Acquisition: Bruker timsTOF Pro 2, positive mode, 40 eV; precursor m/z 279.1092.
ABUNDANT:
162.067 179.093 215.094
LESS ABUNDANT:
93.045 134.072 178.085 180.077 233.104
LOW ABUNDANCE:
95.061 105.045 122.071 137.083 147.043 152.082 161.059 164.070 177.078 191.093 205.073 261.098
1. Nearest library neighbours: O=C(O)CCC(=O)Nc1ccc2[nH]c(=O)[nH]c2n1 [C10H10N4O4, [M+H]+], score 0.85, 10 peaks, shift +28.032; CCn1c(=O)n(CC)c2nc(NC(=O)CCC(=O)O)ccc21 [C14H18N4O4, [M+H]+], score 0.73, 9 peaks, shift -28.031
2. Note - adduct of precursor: [M+H]+
3. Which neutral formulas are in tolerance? C12H20ClFN2S (-0.2 ppm), C12H14N4O4 (+1.5 ppm), C10H19FN4S2 (-5.7 ppm); 23 CHNOPSFCl formulas within 10 ppm
4. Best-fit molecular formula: C12H14N4O4
5. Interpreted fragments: 215.094 C11H11N4O+, 179.093 C8H11N4O+, 162.067 C8H8N3O+
6. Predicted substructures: carboxylic acid; amide; pyridine; imidazole
7. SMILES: Cn1c(=O)n(C)c2nc(NC(=O)CCC(=O)O)ccc21
